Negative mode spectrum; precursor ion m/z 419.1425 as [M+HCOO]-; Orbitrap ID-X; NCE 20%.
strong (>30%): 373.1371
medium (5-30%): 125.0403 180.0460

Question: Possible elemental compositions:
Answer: C20H20F2N2O3 (+0.3 ppm), C12H22ClF3N6O2 (-0.5 ppm), C12H24F2N4O5S (+2.0 ppm), C18H25F2O4P (-4.2 ppm); 50 CHNOPSFCl formulas within 5 ppm
Question: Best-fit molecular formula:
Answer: C20H20F2N2O3
Question: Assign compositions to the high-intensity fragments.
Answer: 373.1371 C20H19F2N2O3-; 125.0403 C7H6FO-
Question: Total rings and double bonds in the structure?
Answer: 11
Question: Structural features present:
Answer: amide, benzene ring, piperidine, aryl fluoride
Question: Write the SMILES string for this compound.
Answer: O=C(NOCc1ccc(F)cc1)C1CCCN(C(=O)c2ccc(F)cc2)C1
